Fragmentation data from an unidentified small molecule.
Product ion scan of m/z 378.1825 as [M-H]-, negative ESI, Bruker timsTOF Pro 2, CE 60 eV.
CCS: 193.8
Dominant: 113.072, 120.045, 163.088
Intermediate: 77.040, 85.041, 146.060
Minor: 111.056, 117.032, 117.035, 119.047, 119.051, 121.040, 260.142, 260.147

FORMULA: C22H25N3O3
SMILES: O=C(NCCNC(=O)C1CCCN1C(=O)Cc1ccccc1)c1ccccc1
